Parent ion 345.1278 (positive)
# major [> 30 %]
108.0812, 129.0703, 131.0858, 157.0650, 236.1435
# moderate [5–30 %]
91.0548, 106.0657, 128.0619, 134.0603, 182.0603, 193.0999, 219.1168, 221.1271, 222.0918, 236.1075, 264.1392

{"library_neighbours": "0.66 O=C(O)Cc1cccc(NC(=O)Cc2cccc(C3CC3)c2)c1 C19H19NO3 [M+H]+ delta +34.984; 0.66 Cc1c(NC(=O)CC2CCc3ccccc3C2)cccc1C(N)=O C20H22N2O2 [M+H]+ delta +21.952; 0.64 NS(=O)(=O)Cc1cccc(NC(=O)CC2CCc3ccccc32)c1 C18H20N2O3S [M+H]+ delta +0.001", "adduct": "[M+H]+", "candidate_formulas": "C10H22ClFN6O2S (+2.2 ppm), C18H20N2O3S (+3.1 ppm), C16H17FN6S (-4.1 ppm), C10H24N4O5S2 (+5.0 ppm), C18H23ClF2S (+8.2 ppm); 79 CHNOPSFCl formulas within 10 ppm", "formula": "C18H20N2O3S", "smiles": "c1(NC(=O)C2CCCc3ccccc32)cccc(CS(N)(=O)=O)c1", "instrument": "Bruker timsTOF Pro 2", "collision_energy": "40 eV", "ccs": "181.3"}
